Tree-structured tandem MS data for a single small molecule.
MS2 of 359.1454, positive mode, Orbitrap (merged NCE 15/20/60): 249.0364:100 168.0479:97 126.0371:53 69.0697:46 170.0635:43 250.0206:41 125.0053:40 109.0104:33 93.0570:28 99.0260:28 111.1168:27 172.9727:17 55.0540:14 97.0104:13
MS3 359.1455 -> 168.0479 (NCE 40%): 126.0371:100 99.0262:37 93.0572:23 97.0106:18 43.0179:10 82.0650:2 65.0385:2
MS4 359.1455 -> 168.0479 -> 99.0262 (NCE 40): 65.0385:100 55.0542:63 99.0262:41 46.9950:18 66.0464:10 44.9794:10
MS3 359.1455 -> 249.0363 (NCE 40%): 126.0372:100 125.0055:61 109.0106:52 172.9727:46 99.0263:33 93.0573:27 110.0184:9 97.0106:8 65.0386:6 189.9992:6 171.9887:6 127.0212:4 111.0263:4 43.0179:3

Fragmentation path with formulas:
C16H27N2O3S2+ -(C8H17NO2S)-> C8H10NOS+ -(C3H3NO)-> C5H7S+
C16H27N2O3S2+ -(C8H14)-> C8H13N2O3S2+
Adduct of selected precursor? [M+H]+
Write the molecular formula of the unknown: C16H26N2O3S2
2D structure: c1(S(=O)(=O)NC2CCCCCCC2)ccc(CCNC(C)=O)s1
